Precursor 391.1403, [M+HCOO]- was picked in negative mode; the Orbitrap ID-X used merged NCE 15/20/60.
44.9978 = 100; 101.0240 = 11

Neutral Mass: 346.1416
Candidate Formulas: C10H24F2N6OS2 (0.0 ppm), C19H22O6 (+1.3 ppm), C17H27FO2S2 (-4.5 ppm), C18H17F3N4 (+4.5 ppm); 36 CHNOPSFCl formulas within 5 ppm
Formula: C19H22O6
Fragments: 101.0240 C4H5O3-; 44.9978 CHO2-
Rdbe: 9
Smiles: O=C1OC2C(C1=C)C(OC(=O)C(=C)CO)CC(=C)C1CC(O)C(=C)C12
Name: Cynaropicrin
Reported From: Centaurea solstitialis, Psephellus bellus, Saussurea salicifolia, Centaurea macrocephala and others
